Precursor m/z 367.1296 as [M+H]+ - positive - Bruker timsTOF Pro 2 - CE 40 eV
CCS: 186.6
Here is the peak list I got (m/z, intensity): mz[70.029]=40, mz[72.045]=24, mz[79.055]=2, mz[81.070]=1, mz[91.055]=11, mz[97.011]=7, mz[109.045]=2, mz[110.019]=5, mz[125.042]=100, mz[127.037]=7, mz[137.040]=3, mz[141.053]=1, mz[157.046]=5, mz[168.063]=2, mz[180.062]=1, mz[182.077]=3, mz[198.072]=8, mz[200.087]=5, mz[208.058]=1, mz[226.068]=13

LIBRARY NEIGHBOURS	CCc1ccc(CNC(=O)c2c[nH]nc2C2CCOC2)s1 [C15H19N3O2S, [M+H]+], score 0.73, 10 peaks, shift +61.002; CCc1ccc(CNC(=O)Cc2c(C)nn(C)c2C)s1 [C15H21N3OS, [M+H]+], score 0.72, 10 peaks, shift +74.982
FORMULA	C18H20F2N2O2S
DIAGNOSTIC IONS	109.045 = fluorobenzyl, 91.055 = benzyl/tropylium
SMILES	CCc1ccc(CNC(=O)N2CCOC(c3ccc(F)cc3F)C2)s1
